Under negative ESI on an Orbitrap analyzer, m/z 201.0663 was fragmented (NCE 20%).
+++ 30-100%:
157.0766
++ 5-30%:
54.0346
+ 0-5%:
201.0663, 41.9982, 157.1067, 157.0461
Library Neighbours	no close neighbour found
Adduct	[M-H]-
Formula	C11H10N2O2
Fragments	157.0766 C10H9N2-
Neutral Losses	CO2 (carbon dioxide) to 157.0766
Groups	carboxylic acid; benzene ring; pyrazole
Name	4-methyl-3-phenyl-1H-pyrazole-5-carboxylic acid
Smiles	Cc1c(-c2ccccc2)n[nH]c1C(=O)O
